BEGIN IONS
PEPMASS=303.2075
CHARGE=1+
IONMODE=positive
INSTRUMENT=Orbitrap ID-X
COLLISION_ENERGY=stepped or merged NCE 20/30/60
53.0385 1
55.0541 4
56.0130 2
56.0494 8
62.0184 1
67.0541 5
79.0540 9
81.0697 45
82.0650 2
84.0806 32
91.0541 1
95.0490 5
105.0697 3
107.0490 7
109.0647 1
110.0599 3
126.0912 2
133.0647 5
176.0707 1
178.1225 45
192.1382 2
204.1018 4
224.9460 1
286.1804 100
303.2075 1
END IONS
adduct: [M+H]+
neutral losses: H3N (ammonia) to 286.1804
formula: C18H26N2O2
smiles: NC1CCC(C(=O)N2CCC(Oc3ccccc3)CC2)CC1
